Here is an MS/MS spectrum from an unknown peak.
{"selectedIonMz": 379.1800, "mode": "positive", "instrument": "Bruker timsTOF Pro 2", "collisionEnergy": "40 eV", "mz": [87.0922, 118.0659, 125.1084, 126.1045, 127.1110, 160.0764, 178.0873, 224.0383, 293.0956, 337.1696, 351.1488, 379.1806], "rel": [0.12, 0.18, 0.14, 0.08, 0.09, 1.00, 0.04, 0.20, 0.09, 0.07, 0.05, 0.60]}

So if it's [M+H]+, the molecule itself is 379.1800 - 1.0073 = 378.1727 Da.
formula_candidates=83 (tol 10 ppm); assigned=C18H26N4O3S; error=+0.4 ppm; rdbe=8
Consistent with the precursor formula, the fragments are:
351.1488 C16H23N4O3S+, loss of ethylene (C2H4)
337.1696 C16H25N4O2S+, loss of ketene (C2H2O)
293.0956 C14H17N2O3S+, loss of C4H10N2
224.0383 C10H10NO3S+, loss of C8H17N3
160.0764 C10H10NO+, loss of C8H17N3O2S
126.1045 C6H12N3+, loss of C12H15NO3S
125.1084 C7H13N2+, loss of C11H14N2O3S
118.0659 C8H8N+, loss of C10H19N3O3S
87.0922 C4H11N2+, loss of C14H16N2O3S
Annotated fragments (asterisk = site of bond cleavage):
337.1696 *N1CCc2ccc(S(=O)(=O)N3CCC(N4CCNCC4)C3)cc21
293.0956 *C1CCN(S(=O)(=O)c2ccc3c(c2)N(C(C)=O)CC3)C1
224.0383 *S(=O)(=O)c1ccc2c(c1)N(C(C)=O)CC2
160.0764 *c1ccc2c(c1)N(C(C)=O)CC2
The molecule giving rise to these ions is CC(=O)N1CCc2ccc(S(=O)(=O)N3CCC(N4CCNCC4)C3)cc21 (C18H26N4O3S).
